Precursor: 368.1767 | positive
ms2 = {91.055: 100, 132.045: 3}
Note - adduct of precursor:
[M+H]+
What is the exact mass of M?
367.1685
MolecularFormula:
C24H21N3O
Which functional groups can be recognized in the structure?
amide; benzene ring; pyrazole
SMILES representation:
O=C(Nc1ccccc1Cc1ccccc1)c1cnn(Cc2ccccc2)c1
Instrument:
Bruker timsTOF Pro 2
Which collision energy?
60 eV
CCS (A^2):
187.9
